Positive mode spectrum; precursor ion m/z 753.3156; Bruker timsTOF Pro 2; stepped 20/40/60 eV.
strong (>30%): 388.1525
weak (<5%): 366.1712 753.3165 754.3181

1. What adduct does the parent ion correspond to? [2M+Na]+
2. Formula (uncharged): C22H23NO4
3. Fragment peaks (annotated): 388.1525 C22H23NNaO4+
